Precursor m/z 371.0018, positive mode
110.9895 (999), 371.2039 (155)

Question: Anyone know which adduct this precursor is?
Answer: [M+H]+
Question: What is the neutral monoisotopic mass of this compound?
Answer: 369.9946
Question: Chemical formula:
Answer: C15H12Cl2N2O3S
Question: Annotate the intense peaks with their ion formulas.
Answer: 110.9895 C5H3OS+
Question: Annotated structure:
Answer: O=C(NCC1CN(c2ccc(Cl)c(Cl)c2)C(=O)O1)c1cccs1
Question: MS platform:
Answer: Orbitrap ID-X
Question: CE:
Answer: 20% (normalized)
